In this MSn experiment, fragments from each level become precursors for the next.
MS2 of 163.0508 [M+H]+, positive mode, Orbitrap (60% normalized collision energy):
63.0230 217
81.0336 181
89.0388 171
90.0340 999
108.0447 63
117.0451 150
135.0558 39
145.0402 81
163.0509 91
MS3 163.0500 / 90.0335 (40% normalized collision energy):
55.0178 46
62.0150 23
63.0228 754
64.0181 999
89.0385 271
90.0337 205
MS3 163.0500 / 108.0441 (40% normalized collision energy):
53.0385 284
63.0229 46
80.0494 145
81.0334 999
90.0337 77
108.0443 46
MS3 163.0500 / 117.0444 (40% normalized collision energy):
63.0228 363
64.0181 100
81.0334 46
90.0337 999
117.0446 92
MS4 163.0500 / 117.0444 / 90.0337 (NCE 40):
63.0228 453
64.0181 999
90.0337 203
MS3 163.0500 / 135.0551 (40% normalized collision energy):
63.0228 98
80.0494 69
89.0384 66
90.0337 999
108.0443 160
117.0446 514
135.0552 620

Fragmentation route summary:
C8H7N2O2+, minus C2HNO gives C6H6NO+
C8H7N2O2+, minus CH2O2 gives C7H5N2+, minus CHN gives C6H4N+
C8H7N2O2+, minus CO gives C7H7N2O+
FORMULA	C8H6N2O2
SMILES	c12ccccc1c(C(=O)O)n[nH]2
NAME	Indazole-3-carboxylic acid
